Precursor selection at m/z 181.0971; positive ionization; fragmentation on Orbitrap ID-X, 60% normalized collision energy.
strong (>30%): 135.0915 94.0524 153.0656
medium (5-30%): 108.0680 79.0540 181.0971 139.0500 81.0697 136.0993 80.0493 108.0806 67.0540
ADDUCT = [M+H]+
PRECURSOR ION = C9H13N2O2+
NEUTRAL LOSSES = C2H4 (ethylene) to 153.0656; CH2O2 (formic acid (or H2O + CO)) to 135.0915
FORMULA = C9H12N2O2
RDBE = 5
GROUPS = imidazole
SMILES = O=C([O-])C[n+]1c[nH]c2c1CCCC2
NAME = 2-(4,5,6,7-tetrahydro-1H-1,3-benzodiazol-1-yl)acetic acid
